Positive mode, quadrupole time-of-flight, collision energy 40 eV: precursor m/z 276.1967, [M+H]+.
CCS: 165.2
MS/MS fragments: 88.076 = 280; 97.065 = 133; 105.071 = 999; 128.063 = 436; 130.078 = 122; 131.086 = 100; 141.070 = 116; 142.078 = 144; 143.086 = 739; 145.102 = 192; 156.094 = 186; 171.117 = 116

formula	C17H25NO2
smiles	Cc1ccccc1C1(CNC(=O)C(C)C)CCOCC1
